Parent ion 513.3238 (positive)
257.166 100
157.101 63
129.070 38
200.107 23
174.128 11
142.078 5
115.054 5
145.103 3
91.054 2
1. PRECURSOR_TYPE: [2M+H]+
2. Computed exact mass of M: 256.1576
3. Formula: C16H20N2O
4. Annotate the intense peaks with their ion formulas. 257.166 C16H21N2O+; 157.101 C12H13+; 129.070 C10H9+
5. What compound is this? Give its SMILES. O=C(NCC1CC12CCc1ccccc12)NC1CC1
6. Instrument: Bruker timsTOF Pro 2
7. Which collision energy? stepped 20/40/60 eV
8. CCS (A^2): 233.4
